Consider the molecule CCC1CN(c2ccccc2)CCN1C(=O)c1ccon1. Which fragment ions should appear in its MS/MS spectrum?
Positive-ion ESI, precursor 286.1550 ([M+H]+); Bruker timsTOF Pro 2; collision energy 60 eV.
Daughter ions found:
Peak,m/z,Rel. Int.,assignment
1,70.0292,3,C3H4NO+
2,77.0388,11,C6H5+
3,79.0549,4,C6H7+
4,91.0548,4,C7H7+
5,95.0248,21,C4H3N2O+
6,96.0089,100,C4H2NO2+
7,104.0502,2,C7H6N+
8,106.0661,28,C7H8N+
9,117.0582,4,C8H7N+
10,118.0662,15,C8H8N+
11,120.0810,5,C8H10N+
12,130.0661,2,C9H8N+
13,132.0817,3,C9H10N+
14,139.0511,8,C6H7N2O2+
